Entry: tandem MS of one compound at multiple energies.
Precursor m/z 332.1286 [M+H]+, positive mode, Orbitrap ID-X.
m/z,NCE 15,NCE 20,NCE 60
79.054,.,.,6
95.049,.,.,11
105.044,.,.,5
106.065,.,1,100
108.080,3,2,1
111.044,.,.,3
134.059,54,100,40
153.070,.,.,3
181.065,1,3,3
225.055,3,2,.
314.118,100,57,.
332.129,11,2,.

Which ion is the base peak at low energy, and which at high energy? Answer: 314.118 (C21H16NO2+) and 106.065 (C7H8N+), respectively.
fragments: 314.118 C21H16NO2+; 134.059 C8H8NO+; 106.065 C7H8N+; 95.049 C6H7O+
formula: C21H17NO3
smiles: c1(C(=O)N(C)c2ccccc2)ccccc1-c1ccccc1C(=O)O
